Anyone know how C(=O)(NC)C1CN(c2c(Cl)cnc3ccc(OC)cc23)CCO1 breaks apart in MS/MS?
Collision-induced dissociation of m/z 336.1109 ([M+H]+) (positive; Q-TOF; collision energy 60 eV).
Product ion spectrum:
mz,intensity
116.0502,20
151.0188,100
165.0347,19
177.0272,16
178.0311,39
179.0137,99
190.0299,21
191.0370,22
192.0450,16
193.0533,16
203.0376,17
206.0315,20
207.0336,35
219.0325,33
221.0480,34
235.0636,18
Ion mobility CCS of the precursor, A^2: 173.5
